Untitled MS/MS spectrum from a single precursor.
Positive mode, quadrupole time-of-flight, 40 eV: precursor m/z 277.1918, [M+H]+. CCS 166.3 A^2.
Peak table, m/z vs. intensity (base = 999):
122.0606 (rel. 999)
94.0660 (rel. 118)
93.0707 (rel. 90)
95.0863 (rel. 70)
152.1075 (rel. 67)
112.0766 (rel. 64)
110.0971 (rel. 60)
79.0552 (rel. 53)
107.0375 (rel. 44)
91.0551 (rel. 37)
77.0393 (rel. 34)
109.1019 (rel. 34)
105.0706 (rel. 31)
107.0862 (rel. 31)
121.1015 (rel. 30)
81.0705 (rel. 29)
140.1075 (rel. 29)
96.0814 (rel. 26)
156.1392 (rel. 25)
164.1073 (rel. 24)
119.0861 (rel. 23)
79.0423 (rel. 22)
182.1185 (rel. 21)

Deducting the [M+H]+ adduct from the precursor gives 277.1918 - 1.0073 = 276.1845 Da.
Formula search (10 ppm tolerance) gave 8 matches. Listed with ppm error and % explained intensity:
C9H24N8S +0.2 ppm, 30%
C13H25FN2O3 -1.4 ppm, 17%
C16H24N2O2 +2.7 ppm, 100%
C11H25ClN6 +5.8 ppm, 65%
C9H21FN8O +8.3 ppm, 42%
Annotation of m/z 112.0766 as C6H10NO+ requires C16H24N2O2; C11H25ClN6 cannot supply it.
Formula C16H24N2O2 matches the most product ion signal (+2.7 ppm, 6 rings plus double bonds).
Working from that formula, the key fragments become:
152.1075 C9H14NO+, loss of C7H11NO
122.0606 C7H8NO+, loss of C9H17NO
95.0863 C7H11+, loss of C9H14N2O2
94.0660 C6H8N+, loss of C10H17NO2
93.0707 C7H9+, loss of C9H16N2O2
Confirmed: CCc1[nH]ccc1C(=O)N1CCC2(CCOCC2)C1C (C16H24N2O2).
